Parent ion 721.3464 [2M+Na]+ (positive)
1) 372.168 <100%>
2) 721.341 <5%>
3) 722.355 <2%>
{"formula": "C21H23N3O2", "fragments": "372.168 C21H23N3NaO2+", "rdbe": "12", "instrument": "Bruker timsTOF Pro 2", "collision_energy": "20 eV", "ccs": "260.1"}
